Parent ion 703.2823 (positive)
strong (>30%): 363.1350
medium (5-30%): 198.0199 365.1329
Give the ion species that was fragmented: [2M+Na]+. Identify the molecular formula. C16H24N2O4S. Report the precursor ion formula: C32H48N4NaO8S2+. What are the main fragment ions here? 363.1350 C16H24N2NaO4S+; 198.0199 C6H9NNaO3S+. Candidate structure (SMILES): N(CC1CCS(=O)(=O)C1)C(=O)N(C)Cc1ccc(OCC)cc1. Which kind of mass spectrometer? Bruker timsTOF Pro 2. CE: 60 eV. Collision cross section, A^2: 259.9.
